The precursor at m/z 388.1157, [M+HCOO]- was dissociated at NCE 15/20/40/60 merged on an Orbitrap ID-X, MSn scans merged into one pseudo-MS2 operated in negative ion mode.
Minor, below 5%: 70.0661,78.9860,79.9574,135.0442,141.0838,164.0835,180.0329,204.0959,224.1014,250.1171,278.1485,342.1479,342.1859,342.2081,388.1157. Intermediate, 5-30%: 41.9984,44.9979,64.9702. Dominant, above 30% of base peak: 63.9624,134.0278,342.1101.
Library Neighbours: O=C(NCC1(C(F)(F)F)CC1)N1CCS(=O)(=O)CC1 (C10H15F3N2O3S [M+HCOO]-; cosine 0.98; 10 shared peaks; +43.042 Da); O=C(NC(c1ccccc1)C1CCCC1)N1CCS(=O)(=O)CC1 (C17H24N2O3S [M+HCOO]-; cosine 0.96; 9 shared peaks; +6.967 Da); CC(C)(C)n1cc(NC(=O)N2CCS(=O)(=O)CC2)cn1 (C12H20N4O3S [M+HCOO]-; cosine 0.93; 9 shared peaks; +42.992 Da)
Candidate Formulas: C12H20F3N3O3S (-0.7 ppm), C17H17N3O5 (+2.0 ppm), C15H19F2N3O2S (+2.6 ppm), C12H18ClN7O3 (+4.5 ppm); 30 CHNOPSFCl formulas within 5 ppm
Formula: C12H20F3N3O3S
Precursor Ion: C13H21F3N3O5S-
Fragments: 342.1101 C12H19F3N3O3S-, 134.0278 C4H8NO2S-, 70.0661 C4H8N-, 64.9702 HO2S-, 63.9624 O2S-, 41.9984 CNO-
Rdbe: 3
Smiles: O=C(NCC1CCN(CC(F)(F)F)C1)N1CCS(=O)(=O)CC1
